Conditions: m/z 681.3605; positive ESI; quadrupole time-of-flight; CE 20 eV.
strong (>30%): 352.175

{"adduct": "[2M+Na]+", "formula": "C17H23N5O2", "fragments": "352.175 C17H23N5NaO2+"}
